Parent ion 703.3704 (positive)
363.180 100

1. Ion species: [2M+Na]+
2. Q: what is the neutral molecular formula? C19H24N4O2
3. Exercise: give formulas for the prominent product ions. 363.180 C19H24N4NaO2+
4. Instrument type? Bruker timsTOF Pro 2
5. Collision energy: 20 eV
6. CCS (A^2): 267.8
